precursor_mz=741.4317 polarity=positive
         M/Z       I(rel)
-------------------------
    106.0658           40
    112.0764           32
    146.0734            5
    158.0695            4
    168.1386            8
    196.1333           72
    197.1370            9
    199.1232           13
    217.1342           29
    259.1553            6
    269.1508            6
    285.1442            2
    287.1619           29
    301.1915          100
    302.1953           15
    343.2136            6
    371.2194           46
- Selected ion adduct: [2M+H]+
- If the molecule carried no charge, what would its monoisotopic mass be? 370.2117
- From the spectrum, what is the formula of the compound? C19H26N6O2
- Which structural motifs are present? amide, benzene ring, piperidine
- Canonical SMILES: CC(C)(C)C(=O)N1CCC(C(=O)Nc2ccc(Cc3nnn[nH]3)cc2)CC1
- Instrument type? Bruker timsTOF Pro 2
- CE: 60 eV
- CCS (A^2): 265.4
